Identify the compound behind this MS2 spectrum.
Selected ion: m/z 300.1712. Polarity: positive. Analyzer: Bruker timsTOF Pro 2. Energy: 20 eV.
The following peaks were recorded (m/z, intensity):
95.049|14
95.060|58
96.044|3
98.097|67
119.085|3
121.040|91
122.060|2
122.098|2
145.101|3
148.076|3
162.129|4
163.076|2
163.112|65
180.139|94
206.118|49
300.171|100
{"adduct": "[M+H]+", "precursor_ion": "C17H22N3O2+", "fragments": "180.139 C11H18NO+; 163.112 C11H15O+; 121.040 C6H5N2O+; 98.097 C6H12N+; 95.060 C5H7N2+", "formula": "C17H21N3O2", "rdbe": "9", "smiles": "Cc1ccc(C2CC(C)CCN2C(=O)Nc2ccncc2)o1"}
